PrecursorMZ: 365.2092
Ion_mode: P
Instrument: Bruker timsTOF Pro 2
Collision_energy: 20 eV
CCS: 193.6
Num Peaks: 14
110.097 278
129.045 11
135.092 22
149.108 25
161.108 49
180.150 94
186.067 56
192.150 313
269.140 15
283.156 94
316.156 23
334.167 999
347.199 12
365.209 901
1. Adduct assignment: [M+H]+
2. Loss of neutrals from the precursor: CH5N (methylamine) to 334.167
3. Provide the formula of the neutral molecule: C20H24N6O
4. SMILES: CN1CCCC(CNC(=O)c2cnc3ccccc3n2)C1c1ccnn1C
